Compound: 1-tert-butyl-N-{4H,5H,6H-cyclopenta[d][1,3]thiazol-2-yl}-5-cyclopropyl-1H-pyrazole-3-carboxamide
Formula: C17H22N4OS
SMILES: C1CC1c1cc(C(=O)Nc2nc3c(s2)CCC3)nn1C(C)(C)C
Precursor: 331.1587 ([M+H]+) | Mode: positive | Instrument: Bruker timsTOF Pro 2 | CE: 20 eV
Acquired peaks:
strong (>30%): 275.0968 [C13H15N4OS+] 331.1596 [C17H23N4OS+]
medium (5-30%): 141.0490 [C6H9N2S+]
weak (<5%): 135.0564 [C7H7N2O+] 191.1184 [C11H15N2O+]
CCS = 185.6
